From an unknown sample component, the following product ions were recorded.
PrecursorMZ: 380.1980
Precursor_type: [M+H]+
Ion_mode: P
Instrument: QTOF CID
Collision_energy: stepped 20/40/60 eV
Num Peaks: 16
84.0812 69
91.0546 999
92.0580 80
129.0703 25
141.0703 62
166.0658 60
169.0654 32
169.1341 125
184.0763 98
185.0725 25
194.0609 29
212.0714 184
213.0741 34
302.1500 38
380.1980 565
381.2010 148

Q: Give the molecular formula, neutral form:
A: C22H25N3O3
Q: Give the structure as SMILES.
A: O=C(c1ccnc(OCc2ccccc2)c1)N1CCCC(N2CCCC2=O)C1
